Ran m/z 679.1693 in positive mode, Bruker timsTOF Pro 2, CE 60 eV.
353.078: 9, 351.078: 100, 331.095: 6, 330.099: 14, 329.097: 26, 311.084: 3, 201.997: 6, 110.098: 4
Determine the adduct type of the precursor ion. [2M+Na]+
Formula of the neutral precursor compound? C14H17FN2O4S
What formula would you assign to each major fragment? 351.078 C14H17FN2NaO4S+, 201.997 C7H5FNO3S+, 110.098 C7H12N+
What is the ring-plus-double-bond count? 7
Inferred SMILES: NS(=O)(=O)c1ccc(F)c(C(=O)N2CCCC23CCOC3)c1
